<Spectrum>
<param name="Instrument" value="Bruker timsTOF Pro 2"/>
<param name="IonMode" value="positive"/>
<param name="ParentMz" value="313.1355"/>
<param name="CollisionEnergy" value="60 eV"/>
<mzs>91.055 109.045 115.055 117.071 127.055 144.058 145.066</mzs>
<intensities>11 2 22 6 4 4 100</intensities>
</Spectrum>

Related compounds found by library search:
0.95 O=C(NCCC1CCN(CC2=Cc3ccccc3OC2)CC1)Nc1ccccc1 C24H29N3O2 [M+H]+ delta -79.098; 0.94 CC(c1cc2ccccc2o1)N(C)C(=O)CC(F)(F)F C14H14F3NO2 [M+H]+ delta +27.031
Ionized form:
[M+H]+
Which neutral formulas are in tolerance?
C18H17FN2O2 (+2.6 ppm), C15H21FN2O2S (-8.2 ppm), C9H21ClN6O4 (-9.8 ppm); 40 CHNOPSFCl formulas within 10 ppm
Give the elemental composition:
C18H17FN2O2
What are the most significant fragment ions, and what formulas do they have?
115.055 C9H7+, 91.055 C7H7+
Resolved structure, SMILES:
CC12CC(NC(=O)N1Cc1ccccc1F)c1ccccc1O2
